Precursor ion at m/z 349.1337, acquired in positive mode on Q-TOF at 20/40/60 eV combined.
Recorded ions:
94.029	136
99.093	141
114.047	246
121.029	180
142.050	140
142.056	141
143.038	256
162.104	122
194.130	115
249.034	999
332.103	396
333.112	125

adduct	[M+H]+
neutral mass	348.1256
formula	C16H20N4O3S
precursor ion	C16H21N4O3S+
neutral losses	H3N (ammonia) to 332.103
smiles	CS(=O)(=O)c1ccccc1-n1cc(C(=O)N2CCCC(N)C2)cn1
